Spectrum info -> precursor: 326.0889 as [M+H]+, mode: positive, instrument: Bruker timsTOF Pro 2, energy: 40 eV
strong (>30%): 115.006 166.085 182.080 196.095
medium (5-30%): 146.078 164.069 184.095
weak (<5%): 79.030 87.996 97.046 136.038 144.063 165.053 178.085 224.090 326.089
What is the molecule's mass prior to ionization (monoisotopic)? 325.0805
PRECURSOR_FORMULA: C12H16ClF3N3O2+
So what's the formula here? C12H15ClF3N3O2
Inferred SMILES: O=C(Cn1cc(Cl)cn1)N1CCC(CO)(C(F)(F)F)CC1
